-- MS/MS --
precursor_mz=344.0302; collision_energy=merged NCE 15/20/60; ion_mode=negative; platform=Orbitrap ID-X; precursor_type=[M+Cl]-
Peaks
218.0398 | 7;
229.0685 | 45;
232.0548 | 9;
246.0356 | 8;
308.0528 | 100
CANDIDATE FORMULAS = C13H15N3O2S2 (+0.7 ppm), C10H19ClF3NS2 (+2.7 ppm), C7H13Cl2N9O (-3.9 ppm); 36 CHNOPSFCl formulas within 5 ppm
FORMULA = C13H15N3O2S2
FRAGMENTS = 308.0528 C13H14N3O2S2-, 232.0548 C11H10N3OS-, 229.0685 C12H11N3S-
GROUPS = sulfone, aniline nitrogen, thioether, benzene ring, pyrimidine
SMILES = CSc1ncc(C)c(Nc2ccc(S(C)(=O)=O)cc2)n1
